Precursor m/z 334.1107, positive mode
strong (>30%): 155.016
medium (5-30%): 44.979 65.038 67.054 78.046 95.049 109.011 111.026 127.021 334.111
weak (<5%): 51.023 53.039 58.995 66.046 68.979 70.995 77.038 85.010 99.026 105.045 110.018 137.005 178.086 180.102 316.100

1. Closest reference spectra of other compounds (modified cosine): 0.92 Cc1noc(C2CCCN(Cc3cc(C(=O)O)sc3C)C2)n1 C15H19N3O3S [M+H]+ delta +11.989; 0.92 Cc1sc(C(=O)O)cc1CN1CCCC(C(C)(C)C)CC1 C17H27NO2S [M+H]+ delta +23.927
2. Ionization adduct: [M+H]+
3. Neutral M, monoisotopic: 333.1035
4. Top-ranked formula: C17H19NO4S
5. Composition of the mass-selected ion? C17H20NO4S+
6. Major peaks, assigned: 155.016 C7H7O2S+, 127.021 C6H7OS+, 109.011 C6H5S+, 67.054 C5H7+, 65.038 C5H5+
7. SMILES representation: Cc1sc(C(=O)O)cc1CN(C)CC1COc2ccccc2O1
8. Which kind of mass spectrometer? Orbitrap ID-X, MSn scans merged into one pseudo-MS2
9. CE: stepped or merged NCE 20/30/40/60
